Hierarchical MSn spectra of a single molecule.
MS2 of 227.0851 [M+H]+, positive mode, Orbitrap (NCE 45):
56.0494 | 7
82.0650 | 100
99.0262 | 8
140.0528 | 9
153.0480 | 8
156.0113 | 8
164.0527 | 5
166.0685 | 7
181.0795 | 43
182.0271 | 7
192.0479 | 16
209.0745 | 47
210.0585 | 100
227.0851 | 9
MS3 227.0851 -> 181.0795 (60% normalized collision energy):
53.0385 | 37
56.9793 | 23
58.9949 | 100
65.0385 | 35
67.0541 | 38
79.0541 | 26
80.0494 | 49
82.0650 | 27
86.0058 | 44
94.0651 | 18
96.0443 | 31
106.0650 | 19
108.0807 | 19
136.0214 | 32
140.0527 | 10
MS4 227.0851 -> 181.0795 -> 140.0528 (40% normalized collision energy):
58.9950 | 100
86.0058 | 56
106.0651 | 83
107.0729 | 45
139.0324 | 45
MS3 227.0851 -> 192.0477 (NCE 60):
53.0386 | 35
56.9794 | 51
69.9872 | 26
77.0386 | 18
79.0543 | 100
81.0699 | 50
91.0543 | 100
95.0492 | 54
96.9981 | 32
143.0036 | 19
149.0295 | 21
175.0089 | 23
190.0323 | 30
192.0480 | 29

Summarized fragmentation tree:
C10H15N2O2S+ -(CH2O2)-> C9H13N2S+ -(C2H3N)-> C7H10NS+
C10H15N2O2S+ -(H5NO)-> C10H10NOS+
Formula: C10H14N2O2S
Smiles: O=C(O)c1csc(CC2CCNCC2)n1
